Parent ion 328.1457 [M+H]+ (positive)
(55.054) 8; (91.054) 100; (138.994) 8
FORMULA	C20H22ClNO
SMILES	O=C(c1ccc(Cl)cc1)N(Cc1ccccc1)C1CCCCC1
NAME	FPS-ZM1
INSTRUMENT	Orbitrap ID-X
COLLISION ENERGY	NCE 60
